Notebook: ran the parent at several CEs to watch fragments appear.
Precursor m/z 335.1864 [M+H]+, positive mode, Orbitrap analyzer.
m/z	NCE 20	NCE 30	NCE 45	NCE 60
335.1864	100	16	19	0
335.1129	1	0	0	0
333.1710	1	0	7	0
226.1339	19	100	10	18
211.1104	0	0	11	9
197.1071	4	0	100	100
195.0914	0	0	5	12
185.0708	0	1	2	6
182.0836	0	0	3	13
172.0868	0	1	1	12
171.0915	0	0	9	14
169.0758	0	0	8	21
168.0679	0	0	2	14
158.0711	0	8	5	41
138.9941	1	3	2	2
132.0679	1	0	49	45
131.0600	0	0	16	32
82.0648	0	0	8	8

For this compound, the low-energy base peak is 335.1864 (C20H23N4O+) and the high-energy base peak is 197.1071 (C13H13N2+).
Fragments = 226.1339 C14H16N3+, 211.1104 C13H13N3+, 197.1071 C13H13N2+, 195.0914 C13H11N2+, 182.0836 C12H10N2+, 171.0915 C11H11N2+, 169.0758 C11H9N2+, 168.0679 C11H8N2+
Formula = C20H22N4O
Name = 1-methyl-4-{[4-(1,8-naphthyridin-2-yl)piperidin-1-yl]methyl}-1,2-dihydropyridin-2-one
Smiles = Cn1ccc(CN2CCC(c3ccc4cccnc4n3)CC2)cc1=O
